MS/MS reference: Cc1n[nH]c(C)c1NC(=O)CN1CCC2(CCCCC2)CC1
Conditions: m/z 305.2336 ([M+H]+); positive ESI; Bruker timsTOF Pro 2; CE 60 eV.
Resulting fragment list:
+++ (30-100%):
166.160 [C11H20N+]
++ (5-30%):
81.070 [C6H9+] 95.086 [C7H11+] 109.102 [C8H13+] 70.065 [C4H8N+] 67.055 [C5H7+] 79.055 [C6H7+]
CCS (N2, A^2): 181.7
